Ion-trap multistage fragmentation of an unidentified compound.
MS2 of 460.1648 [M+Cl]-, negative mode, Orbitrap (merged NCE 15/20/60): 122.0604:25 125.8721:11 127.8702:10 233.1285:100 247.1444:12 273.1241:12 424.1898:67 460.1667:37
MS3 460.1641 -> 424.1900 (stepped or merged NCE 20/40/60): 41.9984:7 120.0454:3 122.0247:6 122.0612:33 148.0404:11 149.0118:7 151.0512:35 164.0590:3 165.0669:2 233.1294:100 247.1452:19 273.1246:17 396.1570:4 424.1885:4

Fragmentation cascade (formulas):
C23H27ClN3O5- -(ClH)-> C23H26N3O5-
State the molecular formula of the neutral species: C23H27N3O5
Structure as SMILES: O=C(Cn1c2c(c(=O)n(C3CCCCC3)c1=O)CCC2)Nc1ccc2c(c1)OCCO2
